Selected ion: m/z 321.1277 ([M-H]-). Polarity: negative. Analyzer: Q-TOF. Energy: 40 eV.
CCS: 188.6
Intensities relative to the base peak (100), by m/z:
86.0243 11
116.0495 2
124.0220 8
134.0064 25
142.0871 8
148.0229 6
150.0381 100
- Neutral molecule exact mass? 322.1351
- Precursor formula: C16H21N2O3S-
- Can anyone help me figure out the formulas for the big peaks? 150.0381 C8H8NS-; 148.0229 C8H6NS-; 142.0871 C7H12NO2-; 134.0064 C7H4NS-; 124.0220 C6H6NS-; 86.0243 C3H4NO2-
- Peak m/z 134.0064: C7H4NS-
- Loss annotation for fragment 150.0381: C8H13NO3
- What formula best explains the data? C16H22N2O3S
- Rings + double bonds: 7
- What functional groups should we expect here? carboxylic acid; amide; tertiary amine; thioether; benzene ring
- Elucidated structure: CCC(C)N(CC(=O)O)CC(=O)N1CCSc2ccccc21
